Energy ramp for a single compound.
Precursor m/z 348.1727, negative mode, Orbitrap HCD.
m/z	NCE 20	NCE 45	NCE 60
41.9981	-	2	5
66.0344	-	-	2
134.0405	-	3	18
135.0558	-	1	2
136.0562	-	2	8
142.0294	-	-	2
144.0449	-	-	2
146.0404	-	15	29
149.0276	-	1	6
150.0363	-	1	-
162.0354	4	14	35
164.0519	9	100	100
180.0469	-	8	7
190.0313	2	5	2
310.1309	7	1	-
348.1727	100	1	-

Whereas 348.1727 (C18H23FN3O3-) is the most intense fragment under gentle conditions, 164.0519 (C9H7FNO-) prevails under harsh ones.
{"adduct": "[M-H]-", "fragments": "164.0519 C9H7FNO-, 146.0404 C9H5FN-, 134.0405 C8H5FN-", "formula": "C18H24FN3O3", "smiles": "CC1(C)CN(CCNC(=O)C2CC(=O)Nc3cc(F)ccc32)CCO1"}
